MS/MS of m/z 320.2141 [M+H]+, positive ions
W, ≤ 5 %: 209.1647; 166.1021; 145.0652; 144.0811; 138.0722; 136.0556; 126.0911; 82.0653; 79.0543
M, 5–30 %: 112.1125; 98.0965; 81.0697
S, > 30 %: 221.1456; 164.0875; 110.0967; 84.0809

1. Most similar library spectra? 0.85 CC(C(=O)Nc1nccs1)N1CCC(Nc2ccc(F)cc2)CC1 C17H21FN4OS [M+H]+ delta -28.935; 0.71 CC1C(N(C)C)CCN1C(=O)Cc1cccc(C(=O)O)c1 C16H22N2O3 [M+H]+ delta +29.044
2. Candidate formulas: C15H27F2N3O2 (-1.0 ppm), C18H26FN3O (+2.6 ppm), C13H26F5N3 (+6.7 ppm); 13 CHNOPSFCl formulas within 10 ppm
3. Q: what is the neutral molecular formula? C18H26FN3O
4. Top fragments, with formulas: 221.1456 C13H18FN2+, 164.0875 C10H11FN+, 136.0556 C8H7FN+, 112.1125 C7H14N+, 110.0967 C7H12N+, 98.0965 C6H12N+, 84.0809 C5H10N+, 81.0697 C6H9+
5. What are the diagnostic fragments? 84.0809 = tetrahydropyridinium (piperidine type)
6. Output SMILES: CC(C(=O)N1CCCC1)N1CCC(Nc2ccccc2F)CC1
7. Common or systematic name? 2-{4-[(2-fluorophenyl)amino]piperidin-1-yl}-1-(pyrrolidin-1-yl)propan-1-one
8. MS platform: Bruker timsTOF Pro 2
9. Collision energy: 40 eV
10. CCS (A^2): 181.7
